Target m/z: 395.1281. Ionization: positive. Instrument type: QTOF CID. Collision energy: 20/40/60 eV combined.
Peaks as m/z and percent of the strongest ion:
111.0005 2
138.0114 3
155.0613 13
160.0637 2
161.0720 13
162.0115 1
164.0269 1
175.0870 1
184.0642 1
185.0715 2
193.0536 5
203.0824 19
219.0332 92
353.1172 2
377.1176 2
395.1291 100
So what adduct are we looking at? [M+H]+. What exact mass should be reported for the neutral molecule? 394.1197. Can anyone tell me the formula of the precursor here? C21H20ClN4O2+. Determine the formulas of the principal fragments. 219.0332 C11H8ClN2O+; 193.0536 C10H10ClN2+; 155.0613 C10H7N2+. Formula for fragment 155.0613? C10H7N2+. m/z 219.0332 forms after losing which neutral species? C10H12N2O. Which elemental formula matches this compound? C21H19ClN4O2. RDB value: 14. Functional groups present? amide, lactam, benzene ring, pyrazole, aryl chloride. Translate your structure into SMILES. Cc1cn(-c2ccccc2Cl)nc1C(=O)Nc1ccc2c(c1)CCC(=O)N2C.
